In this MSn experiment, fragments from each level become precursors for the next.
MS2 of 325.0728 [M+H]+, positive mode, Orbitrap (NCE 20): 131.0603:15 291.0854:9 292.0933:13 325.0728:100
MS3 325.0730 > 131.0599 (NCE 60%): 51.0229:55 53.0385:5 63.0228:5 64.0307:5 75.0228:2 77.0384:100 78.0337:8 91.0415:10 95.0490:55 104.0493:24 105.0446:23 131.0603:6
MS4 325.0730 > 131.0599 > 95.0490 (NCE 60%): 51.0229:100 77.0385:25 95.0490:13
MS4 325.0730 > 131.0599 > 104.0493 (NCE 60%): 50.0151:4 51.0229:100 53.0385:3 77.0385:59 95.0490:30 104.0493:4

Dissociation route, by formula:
C14H12F3N4S+ -(C6H5F3N2S)-> C8H7N2+ -(CHN)-> C7H6N+
{"formula": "C14H11F3N4S", "smiles": "Cc1cc(C(F)(F)F)nc(SCc2nc3ccccc3[nH]2)n1"}
